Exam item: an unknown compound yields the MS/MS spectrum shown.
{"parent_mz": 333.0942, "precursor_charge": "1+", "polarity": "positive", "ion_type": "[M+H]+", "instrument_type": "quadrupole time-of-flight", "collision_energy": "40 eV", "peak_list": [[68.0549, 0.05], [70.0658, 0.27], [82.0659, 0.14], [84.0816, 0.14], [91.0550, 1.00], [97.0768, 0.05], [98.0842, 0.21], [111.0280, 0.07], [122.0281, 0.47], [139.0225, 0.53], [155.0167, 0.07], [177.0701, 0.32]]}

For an [M+H]+ ion, the uncharged species has mass 333.0942 - 1.0073 = 332.0869 Da.
The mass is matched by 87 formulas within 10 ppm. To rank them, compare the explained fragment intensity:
C11H14F2N6O2S +0.7 ppm, 99%
C12H18FN4O2PS -0.9 ppm, 99%
C13H18ClFN4OS -1.4 ppm, 99%
C13H20N2O4S2 +1.4 ppm, 99%
C14H13FN6OS +4.1 ppm, 99%
The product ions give C13H20N2O4S2 and C11H14F2N6O2S the same support; formula: C13H20N2O4S2 (+1.4 ppm, RDBE 5).
Fragment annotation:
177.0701 C6H13N2O2S+, loss of C7H8O2S
139.0225 C7H7OS+, loss of C6H14N2O3S
122.0281 C3H8NO2S+, loss of C10H13NO2S
98.0842 C5H10N2+, loss of C8H11O4S2
91.0550 C7H7+, loss of C6H14N2O4S2
82.0659 C5H8N+, loss of C8H13NO4S2
70.0658 C4H8N+, loss of C9H13NO4S2
The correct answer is N-[2-(N-cyclopropyl-4-methylbenzenesulfonamido)ethyl]methanesulfonamide, C13H20N2O4S2, SMILES Cc1ccc(S(=O)(=O)N(CCNS(C)(=O)=O)C2CC2)cc1.
